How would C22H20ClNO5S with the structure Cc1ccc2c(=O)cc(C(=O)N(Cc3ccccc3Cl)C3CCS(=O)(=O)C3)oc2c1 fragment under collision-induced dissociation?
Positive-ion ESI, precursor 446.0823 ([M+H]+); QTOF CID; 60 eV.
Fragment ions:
{ion 89.039: 10 <C7H5+>, ion 99.000: 4, ion 103.055: 2 <C8H7+>, ion 125.016: 100 <C7H6Cl+>, ion 161.060: 6 <C10H9O2+>}
